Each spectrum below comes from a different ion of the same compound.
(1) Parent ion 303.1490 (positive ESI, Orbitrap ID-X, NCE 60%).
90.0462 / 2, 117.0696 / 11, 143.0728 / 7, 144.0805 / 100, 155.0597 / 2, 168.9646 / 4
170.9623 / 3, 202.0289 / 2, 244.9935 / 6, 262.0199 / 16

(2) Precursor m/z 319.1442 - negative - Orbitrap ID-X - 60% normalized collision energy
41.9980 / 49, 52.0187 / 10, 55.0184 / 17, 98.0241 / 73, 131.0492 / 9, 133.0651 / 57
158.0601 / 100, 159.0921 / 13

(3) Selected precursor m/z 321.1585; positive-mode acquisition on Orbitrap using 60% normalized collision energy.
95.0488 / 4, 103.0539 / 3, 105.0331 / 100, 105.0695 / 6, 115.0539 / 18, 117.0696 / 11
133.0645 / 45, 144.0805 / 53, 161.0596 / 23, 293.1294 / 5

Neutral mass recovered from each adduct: 320.1523 from 303.1490 as [M+H-H2O]+; 320.1515 from 319.1442 as [M-H]-; 320.1512 from 321.1585 as [M+H]+.
FORMULA	C20H20N2O2
FRAGMENTS	from the [M-H]- precursor, 158.0601 C10H8NO-, 133.0651 C9H9O-, 98.0241 C4H4NO2-, 55.0184 C3H3O-, 41.9980 CNO-
SMILES	O=C(CCC(=O)c1ccccc1)NCCc1c[nH]c2ccccc12
NAME	N-[2-(1H-indol-3-yl)ethyl]-4-oxo-4-phenylbutanamide
